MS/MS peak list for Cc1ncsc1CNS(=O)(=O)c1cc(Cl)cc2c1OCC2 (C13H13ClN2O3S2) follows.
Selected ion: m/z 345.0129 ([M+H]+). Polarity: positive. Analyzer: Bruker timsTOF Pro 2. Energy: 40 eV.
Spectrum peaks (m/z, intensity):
MZ: 100.0221, 127.0328, 112.0219, 128.0403, 153.0111, 216.9728, 345.0136, 125.0156, 99.0144, 113.0167, 129.0488, 101.0302, 85.0111, 169.0071, 93.0447, 73.0116
Rel. Int.: 1.00, 0.93, 0.82, 0.75, 0.40, 0.34, 0.21, 0.18, 0.17, 0.16, 0.12, 0.09, 0.05, 0.04, 0.03, 0.03
label: C4H6NS+, C5H7N2S+, C5H6NS+, C5H8N2S+, -, -, C13H14ClN2O3S2+, C7H6Cl+, C4H5NS+, C4H5N2S+, C5H9N2S+, -, -, -, -, -
CCS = 178.3
